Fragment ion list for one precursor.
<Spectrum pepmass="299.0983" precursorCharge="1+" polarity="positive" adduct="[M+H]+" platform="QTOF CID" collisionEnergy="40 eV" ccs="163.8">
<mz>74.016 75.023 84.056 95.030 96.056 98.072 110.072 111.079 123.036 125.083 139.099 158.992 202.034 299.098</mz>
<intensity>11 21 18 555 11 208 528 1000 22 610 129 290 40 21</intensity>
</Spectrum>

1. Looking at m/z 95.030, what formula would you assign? C6H4F+
2. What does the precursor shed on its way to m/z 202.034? C4H7N3
3. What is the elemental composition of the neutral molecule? C12H15FN4O2S
4. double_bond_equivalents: 7
5. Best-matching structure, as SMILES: Cn1c(C)nnc1CN(C)S(=O)(=O)c1cccc(F)c1
